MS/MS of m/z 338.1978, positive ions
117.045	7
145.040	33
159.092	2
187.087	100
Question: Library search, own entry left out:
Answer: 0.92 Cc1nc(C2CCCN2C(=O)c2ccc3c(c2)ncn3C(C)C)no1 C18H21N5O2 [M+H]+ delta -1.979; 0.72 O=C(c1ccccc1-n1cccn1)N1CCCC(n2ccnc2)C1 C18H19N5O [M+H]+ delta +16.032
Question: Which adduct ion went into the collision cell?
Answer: [M+H]+
Question: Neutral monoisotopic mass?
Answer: 337.1903
Question: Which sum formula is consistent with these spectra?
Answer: C19H23N5O
Question: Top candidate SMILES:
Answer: CC(C)n1cnc2cc(C(=O)N3CCCC(c4ccn[nH]4)C3)ccc21
Question: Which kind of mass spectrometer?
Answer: Bruker timsTOF Pro 2
Question: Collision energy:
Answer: 40 eV
Question: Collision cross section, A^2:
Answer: 186.1
